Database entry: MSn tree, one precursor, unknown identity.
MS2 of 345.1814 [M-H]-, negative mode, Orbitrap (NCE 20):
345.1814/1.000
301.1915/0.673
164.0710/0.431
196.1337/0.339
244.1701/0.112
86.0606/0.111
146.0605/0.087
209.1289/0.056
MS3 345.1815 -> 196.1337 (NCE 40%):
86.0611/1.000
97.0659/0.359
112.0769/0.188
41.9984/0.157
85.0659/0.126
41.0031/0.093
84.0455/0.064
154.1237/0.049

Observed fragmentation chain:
C19H25N2O4- -(C8H7NO2)-> C11H18NO2-
Anyone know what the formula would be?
C19H26N2O4
Elucidated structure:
CC(C)C(=O)N1CCC(C(=O)N(CC(=O)O)Cc2ccccc2)CC1
